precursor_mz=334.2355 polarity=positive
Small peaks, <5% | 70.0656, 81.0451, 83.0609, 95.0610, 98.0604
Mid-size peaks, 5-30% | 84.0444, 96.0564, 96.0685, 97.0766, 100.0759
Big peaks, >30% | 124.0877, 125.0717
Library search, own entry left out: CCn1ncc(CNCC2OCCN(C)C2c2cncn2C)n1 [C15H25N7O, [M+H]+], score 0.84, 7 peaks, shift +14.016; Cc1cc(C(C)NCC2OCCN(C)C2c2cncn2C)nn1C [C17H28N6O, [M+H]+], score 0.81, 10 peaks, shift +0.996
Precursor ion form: [M+H]+
Exact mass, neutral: 333.2277
Candidate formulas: C16H27N7O (+1.5 ppm), C11H27F4N7 (+5.5 ppm), C20H31NO3 (-6.5 ppm), C18H36ClNS (+7.6 ppm); 15 CHNOPSFCl formulas within 10 ppm
What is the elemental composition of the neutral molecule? C16H27N7O
Fragment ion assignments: 125.0717 C6H9N2O+; 124.0877 C6H10N3+; 96.0685 C5H8N2+
Which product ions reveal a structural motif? 100.0759 = methylene-morpholinium
Propose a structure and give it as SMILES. CCn1nc(C)c(CNCC2OCCN(C)C2c2cncn2C)n1
Instrument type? Bruker timsTOF Pro 2
CE: 60 eV
Collision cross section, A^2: 176.6
